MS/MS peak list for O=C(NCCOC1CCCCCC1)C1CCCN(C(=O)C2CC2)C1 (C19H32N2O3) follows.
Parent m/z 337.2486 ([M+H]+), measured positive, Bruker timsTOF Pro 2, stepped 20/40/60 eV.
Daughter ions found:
{337.2489, 27} C19H33N2O3+
{241.1555, 100} C12H21N2O3+
{223.1447, 38} C12H19N2O2+
{180.1025, 24} C10H14NO2+
{173.1290, 18} C8H17N2O2+
{155.1182, 8} C8H15N2O+
{152.1074, 18} C9H14NO+
{144.1022, 2} C7H14NO2+
{138.0915, 8} C8H12NO+
{130.0864, 3} C6H12NO2+
{126.0917, 3} C7H12NO+
{112.0758, 41} C6H10NO+
{97.1012, 3} C7H13+
{84.0807, 40} C5H10N+
{69.0335, 6} C4H5O+
CCS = 188.1
